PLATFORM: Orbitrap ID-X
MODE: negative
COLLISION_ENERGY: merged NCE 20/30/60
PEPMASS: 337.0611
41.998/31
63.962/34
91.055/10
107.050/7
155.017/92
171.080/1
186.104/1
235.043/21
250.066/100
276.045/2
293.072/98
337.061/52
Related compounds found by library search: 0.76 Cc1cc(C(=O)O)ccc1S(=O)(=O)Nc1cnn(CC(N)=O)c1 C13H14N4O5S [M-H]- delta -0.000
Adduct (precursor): [M-H]-
Candidate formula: C13H14N4O5S
From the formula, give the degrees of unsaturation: 9
Present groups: carboxylic acid, amide, sulfonamide, benzene ring, pyrazole
Predicted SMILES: c1(C)cc(S(=O)(=O)Nc2cnn(CC(N)=O)c2)ccc1C(=O)O
